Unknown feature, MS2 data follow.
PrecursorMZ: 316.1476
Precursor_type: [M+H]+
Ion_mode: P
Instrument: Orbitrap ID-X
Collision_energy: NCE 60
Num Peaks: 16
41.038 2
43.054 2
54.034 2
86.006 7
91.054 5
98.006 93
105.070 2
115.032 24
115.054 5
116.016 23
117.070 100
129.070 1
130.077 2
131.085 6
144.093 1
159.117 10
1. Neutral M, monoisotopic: 315.1405
2. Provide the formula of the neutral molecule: C17H21N3OS
3. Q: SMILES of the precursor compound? c1ccc2c(c1)C(C)(C)CCC2NC(=O)NCc1nccs1
